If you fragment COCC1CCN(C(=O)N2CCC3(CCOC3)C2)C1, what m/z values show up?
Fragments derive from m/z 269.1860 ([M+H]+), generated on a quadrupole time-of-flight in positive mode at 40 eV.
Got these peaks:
111.081:100[C7H11O+] 93.070:85[C7H9+] 126.056:82[C6H8NO2+] 81.070:78[C6H9+] 154.087:52[C8H12NO2+] 91.054:45[C7H7+] 77.039:39[C6H5+] 83.086:38[C6H11+] 126.092:37[C7H12NO+] 124.076:36[C7H10NO+] 79.055:35[C6H7+] 82.065:32[C5H8N+]
CCS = 163.2
